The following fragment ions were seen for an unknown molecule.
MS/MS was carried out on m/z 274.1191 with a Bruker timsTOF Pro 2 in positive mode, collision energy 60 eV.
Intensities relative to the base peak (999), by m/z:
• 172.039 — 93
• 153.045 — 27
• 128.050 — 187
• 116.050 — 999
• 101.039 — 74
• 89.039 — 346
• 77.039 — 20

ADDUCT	[M+H]+
NEUTRAL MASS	273.1113
PRECURSOR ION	C14H16N3O3+
FRAGMENTS	172.039 C10H6NO2+, 128.050 C9H6N+, 116.050 C8H6N+
DIAGNOSTIC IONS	77.039 = phenyl
FORMULA	C14H15N3O3
RDBE	9
GROUPS	amide, benzene ring, pyridine
SMILES	c1(=O)[nH]c2ccccc2cc1C(=O)NCCCC(N)=O
